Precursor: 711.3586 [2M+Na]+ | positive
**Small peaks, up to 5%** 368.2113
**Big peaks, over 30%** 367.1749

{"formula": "C18H24N4O3", "fragments": "367.1749 C18H24N4NaO3+", "instrument": "Bruker timsTOF Pro 2", "collision_energy": "40 eV", "ccs": "261.7"}
